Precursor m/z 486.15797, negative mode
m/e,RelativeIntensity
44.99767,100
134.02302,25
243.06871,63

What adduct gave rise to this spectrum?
[M+HCOO]-
Exact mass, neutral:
441.1601
Candidate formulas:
C12H27F3N5O7P (-0.6 ppm), C25H20FN5O2 (-0.8 ppm), C16H26ClF2N5O5 (+1.6 ppm); 99 CHNOPSFCl formulas within 5 ppm
So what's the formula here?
C25H20FN5O2
Write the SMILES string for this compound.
O=C(NCCn1ncc2c(=O)n(Cc3ccc(F)cc3)cnc21)c1cccc2ccccc12
Which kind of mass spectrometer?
Orbitrap ID-X
CE:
60% (normalized)
